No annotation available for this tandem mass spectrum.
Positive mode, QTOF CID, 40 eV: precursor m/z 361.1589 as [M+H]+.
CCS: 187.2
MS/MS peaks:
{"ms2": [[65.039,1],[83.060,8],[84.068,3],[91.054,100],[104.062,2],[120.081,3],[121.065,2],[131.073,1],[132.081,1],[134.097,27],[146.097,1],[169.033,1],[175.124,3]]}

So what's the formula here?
C19H24N2O3S
Substructures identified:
methoxy, tertiary amine, sulfonamide, benzene ring, piperazine
Q: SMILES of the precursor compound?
C1CN(S(=O)(=O)c2ccc(OC)c(C)c2)CCN1Cc1ccccc1
